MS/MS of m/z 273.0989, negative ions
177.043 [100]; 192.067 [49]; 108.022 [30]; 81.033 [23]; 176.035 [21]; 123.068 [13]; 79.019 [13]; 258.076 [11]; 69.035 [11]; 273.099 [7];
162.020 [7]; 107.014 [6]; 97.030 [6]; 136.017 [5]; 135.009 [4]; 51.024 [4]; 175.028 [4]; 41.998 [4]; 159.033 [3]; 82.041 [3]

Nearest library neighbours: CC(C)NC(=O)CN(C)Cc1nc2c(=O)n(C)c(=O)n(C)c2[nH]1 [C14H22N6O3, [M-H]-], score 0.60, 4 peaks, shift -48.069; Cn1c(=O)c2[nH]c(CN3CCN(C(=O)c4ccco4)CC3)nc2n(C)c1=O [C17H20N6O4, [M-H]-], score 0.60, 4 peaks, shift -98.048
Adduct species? [M-H]-
Neutral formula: C13H14N4O3
In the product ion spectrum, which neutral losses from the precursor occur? CH3 (a methyl radical) to 258.076
Structure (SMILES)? COc1ccc(O)c(C(=O)N2CCn3cnnc3C2)c1
Instrument: Orbitrap ID-X, MSn scans merged into one pseudo-MS2
Collision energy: merged NCE 20/30/40/60
